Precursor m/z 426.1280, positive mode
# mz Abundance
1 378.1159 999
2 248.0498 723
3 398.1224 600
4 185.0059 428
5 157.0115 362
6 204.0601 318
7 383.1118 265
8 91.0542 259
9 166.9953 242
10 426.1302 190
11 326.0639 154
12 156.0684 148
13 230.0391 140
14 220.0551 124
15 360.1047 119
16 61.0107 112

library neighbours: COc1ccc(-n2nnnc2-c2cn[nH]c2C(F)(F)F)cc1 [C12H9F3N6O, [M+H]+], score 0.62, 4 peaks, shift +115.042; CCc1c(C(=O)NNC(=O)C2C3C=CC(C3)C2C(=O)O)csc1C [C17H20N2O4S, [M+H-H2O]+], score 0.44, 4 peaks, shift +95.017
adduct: [M+H]+
neutral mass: 425.1212
candidate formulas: C19H25Cl2N5S (-0.1 ppm), C20H14F3N7O (-1.1 ppm), C22H17F6NO (-1.7 ppm), C13H28FNO9S2 (+4.2 ppm); 106 CHNOPSFCl formulas within 5 ppm
formula: C20H14F3N7O
fragments: 91.0542 C7H7+
smiles: Cc1ccc(-n2nnnc2-c2cnc(-c3ccc(C(N)=O)cc3)nc2C(F)(F)F)cc1
name: 4-[5-[1-(4-methylphenyl)-1H-tetraazol-5-yl]-4-(trifluoromethyl)-2-pyrimidinyl]benzamide
instrument: Orbitrap ID-X, MSn scans merged into one pseudo-MS2
collision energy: stepped or merged NCE 20/30/40/60
